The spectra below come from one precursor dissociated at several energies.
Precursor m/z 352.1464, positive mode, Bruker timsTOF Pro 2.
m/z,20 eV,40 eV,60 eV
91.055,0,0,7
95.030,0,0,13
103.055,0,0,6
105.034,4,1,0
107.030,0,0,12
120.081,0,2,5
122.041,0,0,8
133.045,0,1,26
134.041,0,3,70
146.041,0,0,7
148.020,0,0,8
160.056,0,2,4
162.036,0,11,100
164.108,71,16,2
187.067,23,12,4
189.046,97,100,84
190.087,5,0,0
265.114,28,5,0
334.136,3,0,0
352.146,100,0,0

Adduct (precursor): [M+H]+
Key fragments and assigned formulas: 189.046 C10H6FN2O+, 95.030 C6H4F+
Deduce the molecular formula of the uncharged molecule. C20H18FN3O2
Please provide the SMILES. O=C(c1c[nH]nc1-c1ccc(F)cc1)N1CCOC(c2ccccc2)C1
Putative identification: 4-[3-(4-fluorophenyl)-1H-pyrazole-4-carbonyl]-2-phenylmorpholine
